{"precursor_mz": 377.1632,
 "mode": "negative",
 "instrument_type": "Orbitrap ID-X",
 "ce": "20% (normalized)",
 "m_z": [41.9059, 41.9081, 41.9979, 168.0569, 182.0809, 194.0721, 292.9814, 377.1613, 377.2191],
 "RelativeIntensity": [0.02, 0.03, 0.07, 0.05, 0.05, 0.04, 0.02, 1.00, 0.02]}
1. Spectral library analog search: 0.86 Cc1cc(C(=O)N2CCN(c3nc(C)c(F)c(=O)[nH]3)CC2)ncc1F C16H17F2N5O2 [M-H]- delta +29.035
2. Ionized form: [M-H]-
3. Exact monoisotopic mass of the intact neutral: 378.1703
4. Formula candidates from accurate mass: C18H23FN4O4 (+0.4 ppm), C12H29Cl2FN6O2 (-2.2 ppm), C13H23F5N4O3 (+3.8 ppm), C15H30ClF3N2OS (-3.9 ppm); 42 CHNOPSFCl formulas within 5 ppm
5. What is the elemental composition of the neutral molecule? C18H23FN4O4
6. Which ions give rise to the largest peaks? 41.9979 CNO-
7. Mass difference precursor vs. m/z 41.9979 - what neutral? C17H22FN3O3
8. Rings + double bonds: 9
9. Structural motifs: amide, piperazine, furan, pyrimidine, aryl fluoride
10. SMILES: Cc1nc(N2CCN(C(=O)c3ccc(COC(C)C)o3)CC2)[nH]c(=O)c1F
